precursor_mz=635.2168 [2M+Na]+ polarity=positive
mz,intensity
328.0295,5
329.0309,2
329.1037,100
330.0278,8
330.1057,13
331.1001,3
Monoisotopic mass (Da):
306.1135
Determine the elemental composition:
C16H19ClN2O2
Instrument:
Bruker timsTOF Pro 2
Energy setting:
20 eV
Collision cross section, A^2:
240.5
